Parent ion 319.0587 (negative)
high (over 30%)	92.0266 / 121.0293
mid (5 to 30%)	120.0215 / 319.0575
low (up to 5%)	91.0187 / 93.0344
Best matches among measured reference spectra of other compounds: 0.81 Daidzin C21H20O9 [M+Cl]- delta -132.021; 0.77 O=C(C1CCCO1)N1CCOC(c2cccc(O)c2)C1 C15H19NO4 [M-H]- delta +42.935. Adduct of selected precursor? [M+Cl]-. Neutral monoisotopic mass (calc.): 284.0896. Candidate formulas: C14H15ClF2N2 (+0.4 ppm), C13H16O7 (-1.1 ppm), C10H8N10O (+3.7 ppm), C12H19F3S2 (+4.5 ppm); 17 CHNOPSFCl formulas within 5 ppm. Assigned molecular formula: C13H16O7. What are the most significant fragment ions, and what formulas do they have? 121.0293 C7H5O2-, 120.0215 C7H4O2-, 93.0344 C6H5O-, 92.0266 C6H4O-. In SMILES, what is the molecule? C(=O)c1ccc(OC2OC(CO)C(O)C(O)C2O)cc1. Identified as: Helicide. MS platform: Orbitrap ID-X, MSn scans merged into one pseudo-MS2. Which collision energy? NCE 15/20/40/60 merged.
